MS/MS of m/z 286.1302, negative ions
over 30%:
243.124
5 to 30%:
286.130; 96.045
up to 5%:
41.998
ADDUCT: [M-H]-
FORMULA: C14H17N5O2
PRECURSOR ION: C14H16N5O2-
GROUPS: pyrimidine
SMILES: CCn1cc(CNc2ncnc3c2CCC3)c(=O)[nH]c1=O
NAME: 5-[({5H,6H,7H-cyclopenta[d]pyrimidin-4-yl}amino)methyl]-1-ethyl-1,2,3,4-tetrahydropyrimidine-2,4-dione
INSTRUMENT: Orbitrap ID-X
COLLISION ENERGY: 15% (normalized)
